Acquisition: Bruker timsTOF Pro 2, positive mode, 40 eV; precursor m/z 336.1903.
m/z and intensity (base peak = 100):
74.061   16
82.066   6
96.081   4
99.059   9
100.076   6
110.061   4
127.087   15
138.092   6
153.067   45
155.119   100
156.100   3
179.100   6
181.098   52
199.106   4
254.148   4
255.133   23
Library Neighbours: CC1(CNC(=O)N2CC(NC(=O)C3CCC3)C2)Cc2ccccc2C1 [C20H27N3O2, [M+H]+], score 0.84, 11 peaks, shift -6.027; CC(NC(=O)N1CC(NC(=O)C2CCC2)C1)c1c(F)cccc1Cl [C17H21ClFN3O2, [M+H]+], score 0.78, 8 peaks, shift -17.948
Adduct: [M+H]+
Neutral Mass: 335.1821
Formula: C15H24F3N3O2
Fragments: 199.106 C7H14F3N2O+, 181.098 C9H13N2O2+, 179.100 C7H13F2N2O+, 155.119 C8H15N2O+, 153.067 C7H9N2O2+, 127.087 C6H11N2O+, 100.076 C5H10NO+, 82.066 C5H8N+
Smiles: CCC(C)C(NC(=O)N1CC(NC(=O)C2CCC2)C1)C(F)(F)F
Name: 3-cyclobutaneamido-N-(1,1,1-trifluoro-3-methylpentan-2-yl)azetidine-1-carboxamide
